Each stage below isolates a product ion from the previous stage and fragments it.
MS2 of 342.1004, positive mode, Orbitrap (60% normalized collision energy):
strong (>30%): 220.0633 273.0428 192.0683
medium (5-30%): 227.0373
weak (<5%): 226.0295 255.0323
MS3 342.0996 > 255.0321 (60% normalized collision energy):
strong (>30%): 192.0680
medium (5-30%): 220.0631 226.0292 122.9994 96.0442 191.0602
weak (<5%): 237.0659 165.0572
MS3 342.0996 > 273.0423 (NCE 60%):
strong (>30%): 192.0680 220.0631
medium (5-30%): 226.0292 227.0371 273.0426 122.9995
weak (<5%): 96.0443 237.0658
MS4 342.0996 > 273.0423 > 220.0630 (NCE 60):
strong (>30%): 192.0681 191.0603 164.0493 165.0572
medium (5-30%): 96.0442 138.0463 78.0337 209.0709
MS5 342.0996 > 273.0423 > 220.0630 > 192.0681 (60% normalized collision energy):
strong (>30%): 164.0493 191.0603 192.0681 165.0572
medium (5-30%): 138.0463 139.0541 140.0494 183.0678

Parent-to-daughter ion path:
C18H17ClN3O2+ -(C4H9NO)-> C14H8ClN2O+
- PRECURSOR_TYPE: [M+H]+
- Determine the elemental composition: C18H16ClN3O2
- Tentative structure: O=C(c1nc2ccccn2c1-c1ccc(Cl)cc1)N1CCOCC1
- Identified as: 4-[3-(4-CHLOROPHENYL)IMIDAZO[1,2-A]PYRIDINE-2-CARBONYL]MORPHOLINE
